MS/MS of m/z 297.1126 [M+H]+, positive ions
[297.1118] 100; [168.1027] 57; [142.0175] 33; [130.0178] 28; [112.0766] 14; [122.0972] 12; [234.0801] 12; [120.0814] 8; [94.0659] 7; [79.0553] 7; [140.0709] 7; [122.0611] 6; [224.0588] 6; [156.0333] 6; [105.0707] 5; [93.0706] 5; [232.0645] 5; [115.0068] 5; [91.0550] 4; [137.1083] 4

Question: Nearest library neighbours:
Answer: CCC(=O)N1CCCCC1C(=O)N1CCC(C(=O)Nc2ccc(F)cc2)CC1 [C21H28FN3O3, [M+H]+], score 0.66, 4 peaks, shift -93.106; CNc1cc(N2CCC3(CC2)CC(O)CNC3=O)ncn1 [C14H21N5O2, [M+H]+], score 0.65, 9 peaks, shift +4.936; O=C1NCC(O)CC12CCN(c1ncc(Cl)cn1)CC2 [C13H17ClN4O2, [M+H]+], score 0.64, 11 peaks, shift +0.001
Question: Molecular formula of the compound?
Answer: C13H17ClN4O2
Question: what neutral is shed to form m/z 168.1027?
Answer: C4H4ClN3
Question: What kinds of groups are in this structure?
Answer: lactam; alcohol; piperidine; pyrimidine; aryl chloride
Question: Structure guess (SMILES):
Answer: O=C1NCC(O)CC12CCN(c1ncncc1Cl)CC2
Question: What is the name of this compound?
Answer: 9-(5-chloropyrimidin-4-yl)-4-hydroxy-2,9-diazaspiro[5.5]undecan-1-one
Question: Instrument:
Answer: Bruker timsTOF Pro 2
Question: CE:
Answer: 40 eV
Question: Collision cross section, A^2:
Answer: 164.3
